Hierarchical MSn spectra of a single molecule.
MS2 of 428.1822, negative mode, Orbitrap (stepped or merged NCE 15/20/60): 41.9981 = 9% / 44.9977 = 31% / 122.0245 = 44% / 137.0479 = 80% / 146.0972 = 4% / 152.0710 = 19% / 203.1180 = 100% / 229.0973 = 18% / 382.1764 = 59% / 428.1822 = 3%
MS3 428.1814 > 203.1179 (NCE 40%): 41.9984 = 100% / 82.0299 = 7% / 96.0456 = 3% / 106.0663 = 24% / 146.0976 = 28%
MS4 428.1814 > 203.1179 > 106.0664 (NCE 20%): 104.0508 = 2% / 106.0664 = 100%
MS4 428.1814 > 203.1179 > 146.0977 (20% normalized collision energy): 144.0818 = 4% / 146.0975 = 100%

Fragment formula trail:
C22H26N3O6- -(C10H11NO5)-> C12H15N2O- -(C5H7NO)-> C7H8N-
C22H26N3O6- -(C10H11NO5)-> C12H15N2O- -(C2H3NO)-> C10H12N-
{"adduct": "[M+HCOO]-", "formula": "C21H25N3O4", "smiles": "c1(OC)cc(NC(=O)NCC2CC(=O)N(c3ccc(C)cc3)C2)ccc1OC"}
